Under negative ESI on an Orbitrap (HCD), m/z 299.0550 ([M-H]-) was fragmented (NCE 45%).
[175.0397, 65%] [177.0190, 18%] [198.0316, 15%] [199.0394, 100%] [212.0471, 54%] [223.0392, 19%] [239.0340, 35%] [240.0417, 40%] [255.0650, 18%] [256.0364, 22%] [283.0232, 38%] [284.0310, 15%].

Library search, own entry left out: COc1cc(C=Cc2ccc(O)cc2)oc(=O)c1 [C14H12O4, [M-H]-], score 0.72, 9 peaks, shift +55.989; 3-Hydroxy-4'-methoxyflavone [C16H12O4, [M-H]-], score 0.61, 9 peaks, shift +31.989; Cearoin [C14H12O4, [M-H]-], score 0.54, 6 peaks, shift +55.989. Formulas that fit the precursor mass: C11H13ClN4O4 (-0.9 ppm), C12H14ClFN4S (+3.7 ppm), C16H12O6 (-3.7 ppm); 29 CHNOPSFCl formulas within 5 ppm. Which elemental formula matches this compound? C16H12O6. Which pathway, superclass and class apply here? Shikimates and Phenylpropanoids > Isoflavonoids > Isoflavones. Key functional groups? phenol, methoxy, benzene ring. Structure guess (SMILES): COc1cc(O)cc2occ(-c3ccc(O)cc3O)c(=O)c12. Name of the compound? Barpisoflavone A. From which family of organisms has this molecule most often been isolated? Fabaceae.
